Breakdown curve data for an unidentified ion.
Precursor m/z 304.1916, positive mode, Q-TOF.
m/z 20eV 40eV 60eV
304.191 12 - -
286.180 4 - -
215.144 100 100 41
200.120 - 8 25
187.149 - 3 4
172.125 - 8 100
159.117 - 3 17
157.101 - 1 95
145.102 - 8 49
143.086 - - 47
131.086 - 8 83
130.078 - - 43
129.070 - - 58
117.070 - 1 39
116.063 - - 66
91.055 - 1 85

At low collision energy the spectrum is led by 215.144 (C15H19O+); at high energy, 172.125 (C13H16+) takes over.
Question: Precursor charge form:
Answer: [M+H]+
Question: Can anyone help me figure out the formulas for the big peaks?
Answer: 215.144 C15H19O+; 200.120 C14H16O+; 172.125 C13H16+; 159.117 C12H15+; 157.101 C12H13+; 145.102 C11H13+; 143.086 C11H11+; 131.086 C10H11+
Question: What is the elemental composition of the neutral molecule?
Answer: C18H25NO3
Question: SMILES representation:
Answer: CC1(C)CCC(C)(C)c2cc(C(=O)NCCC(=O)O)ccc21
